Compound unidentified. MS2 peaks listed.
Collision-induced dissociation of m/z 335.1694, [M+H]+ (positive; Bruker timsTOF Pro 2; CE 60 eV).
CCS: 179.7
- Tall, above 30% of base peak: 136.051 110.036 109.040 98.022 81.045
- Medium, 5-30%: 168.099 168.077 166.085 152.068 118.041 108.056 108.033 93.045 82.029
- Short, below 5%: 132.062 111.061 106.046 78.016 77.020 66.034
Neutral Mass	334.1617
Precursor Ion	C14H22F3N4O2+
Fragments	152.068 C6H9F3N+; 136.051 C6H6N3O+; 109.040 C5H5N2O+; 108.056 C5H6N3+; 98.022 C2H3F3N+
Formula	C14H21F3N4O2
Rdbe	5
Groups	methoxy, urea, piperidine, pyrazole, trifluoromethyl
Smiles	COCCn1cc(NC(=O)N2CCC(C)CC2C(F)(F)F)cn1
